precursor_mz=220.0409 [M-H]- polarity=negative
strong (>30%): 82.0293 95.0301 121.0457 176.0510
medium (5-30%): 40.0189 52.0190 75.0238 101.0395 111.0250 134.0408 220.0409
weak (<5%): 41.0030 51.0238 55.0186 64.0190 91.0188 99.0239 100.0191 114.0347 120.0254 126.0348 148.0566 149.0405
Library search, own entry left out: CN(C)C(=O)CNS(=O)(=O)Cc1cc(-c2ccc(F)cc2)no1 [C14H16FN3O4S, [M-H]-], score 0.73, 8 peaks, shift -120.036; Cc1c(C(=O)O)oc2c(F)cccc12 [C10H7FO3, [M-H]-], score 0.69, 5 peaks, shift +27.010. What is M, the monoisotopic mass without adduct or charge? 221.0488. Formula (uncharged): C11H8FNO3. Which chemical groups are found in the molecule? carboxylic acid; benzene ring; aryl fluoride. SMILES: Cc1onc(-c2ccc(F)cc2)c1C(=O)O. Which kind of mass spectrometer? Orbitrap ID-X, MSn scans merged into one pseudo-MS2. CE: stepped or merged NCE 15/20/40/60.
